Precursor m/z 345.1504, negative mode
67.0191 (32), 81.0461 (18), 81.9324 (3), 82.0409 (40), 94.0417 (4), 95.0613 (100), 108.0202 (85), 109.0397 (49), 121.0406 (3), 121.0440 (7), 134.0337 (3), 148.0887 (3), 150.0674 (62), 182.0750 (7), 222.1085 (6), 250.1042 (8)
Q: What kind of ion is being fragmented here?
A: [M-H]-
Q: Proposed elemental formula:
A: C16H22N6OS
Q: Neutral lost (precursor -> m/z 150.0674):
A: C9H13N3S
Q: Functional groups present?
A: amide, pyrrolidine, pyrazole
Q: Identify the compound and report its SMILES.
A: O=C(Nc1cn[nH]c1)C1CCN(c2nc(C3CCCCC3)ns2)C1
Q: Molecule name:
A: 1-(3-cyclohexyl-1,2,4-thiadiazol-5-yl)-N-(1H-pyrazol-4-yl)pyrrolidine-3-carboxamide
Q: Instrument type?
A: Bruker timsTOF Pro 2
Q: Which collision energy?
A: 60 eV
Q: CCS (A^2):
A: 206.4
